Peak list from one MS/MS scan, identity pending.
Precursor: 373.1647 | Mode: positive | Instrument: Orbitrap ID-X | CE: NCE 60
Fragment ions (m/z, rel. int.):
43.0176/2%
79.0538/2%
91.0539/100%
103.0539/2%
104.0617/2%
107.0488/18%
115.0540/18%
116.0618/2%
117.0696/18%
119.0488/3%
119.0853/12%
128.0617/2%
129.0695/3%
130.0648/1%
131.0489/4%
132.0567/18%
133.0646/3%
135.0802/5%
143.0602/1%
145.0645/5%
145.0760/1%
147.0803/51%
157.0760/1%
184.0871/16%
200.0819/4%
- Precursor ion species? [M+H]+
- Determine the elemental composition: C22H20N4O2
- Give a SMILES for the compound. O(C)c1ccc(C2(c3nc(-c4cccc(-c5ccnn5C)c4)no3)CC2)cc1
